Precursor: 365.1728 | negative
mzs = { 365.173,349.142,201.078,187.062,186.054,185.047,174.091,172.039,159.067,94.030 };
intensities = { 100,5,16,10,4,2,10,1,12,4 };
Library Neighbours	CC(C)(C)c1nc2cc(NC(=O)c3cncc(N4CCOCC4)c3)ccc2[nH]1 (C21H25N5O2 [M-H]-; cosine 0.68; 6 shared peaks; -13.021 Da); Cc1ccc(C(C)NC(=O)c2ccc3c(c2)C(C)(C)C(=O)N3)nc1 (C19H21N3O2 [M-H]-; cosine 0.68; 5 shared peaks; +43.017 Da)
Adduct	[M-H]-
Formula	C19H22N6O2
Fragments	349.142 C18H17N6O2-; 201.078 C10H9N4O-; 187.062 C9H7N4O-; 186.054 C9H6N4O-; 174.091 C9H10N4-; 159.067 C8H7N4-
Smiles	CN(C)c1nc2ccc(NC(=O)c3cncc(N4CCOCC4)c3)cc2[nH]1
Instrument	Orbitrap ID-X
Collision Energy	stepped or merged NCE 20/60
